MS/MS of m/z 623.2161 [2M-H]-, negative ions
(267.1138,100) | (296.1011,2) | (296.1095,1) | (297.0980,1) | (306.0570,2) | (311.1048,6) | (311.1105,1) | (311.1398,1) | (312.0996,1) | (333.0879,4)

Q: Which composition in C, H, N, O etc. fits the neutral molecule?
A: C17H16N2O4
Q: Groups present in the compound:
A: carboxylic acid, amide, benzene ring, pyridine
Q: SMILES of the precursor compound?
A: Cc1cccc2c1OCCC2NC(=O)c1cccc(C(=O)O)n1
Q: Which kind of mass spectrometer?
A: Bruker timsTOF Pro 2
Q: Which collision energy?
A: 40 eV
Q: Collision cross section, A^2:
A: 232.2
